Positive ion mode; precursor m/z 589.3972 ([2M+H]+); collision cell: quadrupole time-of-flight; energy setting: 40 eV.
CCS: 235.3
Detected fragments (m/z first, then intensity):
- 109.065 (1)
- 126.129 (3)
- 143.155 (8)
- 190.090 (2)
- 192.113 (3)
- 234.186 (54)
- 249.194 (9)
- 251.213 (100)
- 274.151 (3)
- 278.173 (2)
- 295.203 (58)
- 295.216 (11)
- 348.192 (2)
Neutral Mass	294.1943
Formula	C16H26N2O3
Precursor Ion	C32H53N4O6+
Groups	carboxylic acid; amide; primary amine
Smiles	NCC1CCC(CNC(=O)C2(C(=O)O)CC=CCC2)CC1
